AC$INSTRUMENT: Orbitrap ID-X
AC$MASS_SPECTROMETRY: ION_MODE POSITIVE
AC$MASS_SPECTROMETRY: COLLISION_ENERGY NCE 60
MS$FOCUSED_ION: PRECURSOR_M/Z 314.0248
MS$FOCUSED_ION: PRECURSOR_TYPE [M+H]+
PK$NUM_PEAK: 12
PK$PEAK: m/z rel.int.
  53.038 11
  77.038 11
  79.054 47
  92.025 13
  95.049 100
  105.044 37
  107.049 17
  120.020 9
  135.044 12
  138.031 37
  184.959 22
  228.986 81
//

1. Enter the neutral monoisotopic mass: 313.0174
2. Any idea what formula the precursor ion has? C10H13BrN5O2+
3. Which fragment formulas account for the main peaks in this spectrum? 228.986 C9H10BrO2+; 184.959 C7H6BrO+; 135.044 C8H7O2+; 107.049 C7H7O+; 77.038 C6H5+
4. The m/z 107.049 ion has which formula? C7H7O+
5. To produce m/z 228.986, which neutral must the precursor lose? CH3N5
6. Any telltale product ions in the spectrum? 107.049 = hydroxybenzyl; 77.038 = phenyl
7. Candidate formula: C10H12BrN5O2
8. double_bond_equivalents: 7
9. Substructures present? methoxy, aniline nitrogen, benzene ring, aryl bromide
10. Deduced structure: COc1cc(CNc2nn[nH]n2)cc(Br)c1OC
